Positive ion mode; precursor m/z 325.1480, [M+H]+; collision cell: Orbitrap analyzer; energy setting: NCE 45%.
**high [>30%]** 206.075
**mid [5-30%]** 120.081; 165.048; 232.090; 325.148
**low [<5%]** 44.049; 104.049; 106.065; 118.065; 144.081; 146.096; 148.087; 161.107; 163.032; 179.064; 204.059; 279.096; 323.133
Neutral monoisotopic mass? 324.1409
PRECURSOR_FORMULA: C18H21N4S+
Calculated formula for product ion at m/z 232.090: C12H14N3S+
Formula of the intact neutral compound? C18H20N4S
Rings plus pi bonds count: 11
Candidate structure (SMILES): Cc1sc2ncnc(N3CCN(c4ccccc4)CC3)c2c1C
